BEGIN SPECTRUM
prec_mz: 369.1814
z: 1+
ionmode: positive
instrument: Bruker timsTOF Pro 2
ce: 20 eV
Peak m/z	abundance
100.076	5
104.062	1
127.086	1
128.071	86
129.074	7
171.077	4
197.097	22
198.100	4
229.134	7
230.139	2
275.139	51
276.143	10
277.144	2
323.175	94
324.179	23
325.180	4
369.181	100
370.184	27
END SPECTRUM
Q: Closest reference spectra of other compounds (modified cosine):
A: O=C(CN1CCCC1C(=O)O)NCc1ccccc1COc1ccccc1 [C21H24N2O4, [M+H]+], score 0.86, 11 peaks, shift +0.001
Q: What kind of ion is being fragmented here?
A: [M+H]+
Q: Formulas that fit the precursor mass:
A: C21H24N2O4 (+1.4 ppm), C18H28ClF3O2 (+3.1 ppm), C18H34Cl2OS (+9.2 ppm); 71 CHNOPSFCl formulas within 10 ppm
Q: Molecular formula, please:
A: C21H24N2O4
Q: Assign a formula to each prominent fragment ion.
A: 323.175 C20H23N2O2+, 275.139 C15H19N2O3+, 229.134 C14H17N2O+, 197.097 C14H13O+, 128.071 C6H10NO2+
Q: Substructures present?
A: carboxylic acid, amide, tertiary amine, benzene ring, pyrrolidine
Q: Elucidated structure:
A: O=C(CN1CCCC1C(=O)O)NCc1ccc(COc2ccccc2)cc1
Q: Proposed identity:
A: (2R)-1-[({[4-(phenoxymethyl)phenyl]methyl}carbamoyl)methyl]pyrrolidine-2-carboxylic acid
